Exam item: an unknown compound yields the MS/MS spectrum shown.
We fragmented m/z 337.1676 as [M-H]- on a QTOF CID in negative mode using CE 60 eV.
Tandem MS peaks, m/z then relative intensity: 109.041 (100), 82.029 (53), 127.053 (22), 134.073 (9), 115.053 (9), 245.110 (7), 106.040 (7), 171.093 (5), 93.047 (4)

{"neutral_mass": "338.1743", "precursor_ion": "C19H21N4O2-", "fragments": "134.073 C7H8N3-; 127.053 C5H7N2O2-; 115.053 C4H7N2O2-; 109.041 C5H5N2O-; 82.029 C4H4NO-", "formula": "C19H22N4O2", "rdbe": "11", "groups": "amide; lactam; benzene ring; pyrazole", "smiles": "C1(NC(=O)C2CCC(=O)N2)CCCc2c1cnn2Cc1ccccc1"}
